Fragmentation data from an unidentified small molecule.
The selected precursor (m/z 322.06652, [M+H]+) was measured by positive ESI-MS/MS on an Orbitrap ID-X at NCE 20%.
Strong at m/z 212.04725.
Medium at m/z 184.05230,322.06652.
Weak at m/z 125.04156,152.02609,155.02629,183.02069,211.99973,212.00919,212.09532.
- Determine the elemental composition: C16H16ClNO2S
- Output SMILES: COC(=O)C(c1ccccc1Cl)N1CCc2ccsc2C1
